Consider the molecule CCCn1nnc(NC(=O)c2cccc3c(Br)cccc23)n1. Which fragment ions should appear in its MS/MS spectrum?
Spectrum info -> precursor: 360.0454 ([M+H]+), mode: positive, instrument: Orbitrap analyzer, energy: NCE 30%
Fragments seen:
232.960 100
317.999 19
216.965 12
128.062 11
243.976 9
360.045 7
299.988 7
342.035 7
